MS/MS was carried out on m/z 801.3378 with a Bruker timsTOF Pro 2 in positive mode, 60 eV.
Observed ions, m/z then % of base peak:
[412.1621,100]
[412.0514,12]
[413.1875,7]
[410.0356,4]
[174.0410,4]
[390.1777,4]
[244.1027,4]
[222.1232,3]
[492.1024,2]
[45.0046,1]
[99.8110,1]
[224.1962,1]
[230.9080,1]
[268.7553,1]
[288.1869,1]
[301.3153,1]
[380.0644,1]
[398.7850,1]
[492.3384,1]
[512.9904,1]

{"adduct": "[2M+Na]+", "formula": "C23H23N3O3", "name": "N,N-dimethyl-5-{2-[2-(naphthalen-2-yl)acetyl]-2-azabicyclo[2.1.1]hexan-5-yl}-1,3-oxazole-4-carboxamide", "smiles": "c12ccccc1cc(CC(=O)N1CC3CC1C3c1ocnc1C(=O)N(C)C)cc2"}
